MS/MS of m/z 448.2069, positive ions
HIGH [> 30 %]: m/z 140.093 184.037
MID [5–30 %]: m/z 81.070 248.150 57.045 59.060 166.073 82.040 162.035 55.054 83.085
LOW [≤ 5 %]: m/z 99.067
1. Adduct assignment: [M+H]+
2. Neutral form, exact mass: 447.1994
3. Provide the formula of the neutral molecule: C21H24F3N7O
4. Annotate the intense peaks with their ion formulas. 184.037 C9H5F3N+; 140.093 C5H10N5+; 81.070 C6H9+
5. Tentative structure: CNc1nc(C)nc(NC2CCCC(C(=O)NCc3ccc(C#N)cc3C(F)(F)F)C2)n1
6. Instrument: Orbitrap ID-X
7. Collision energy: NCE 60%
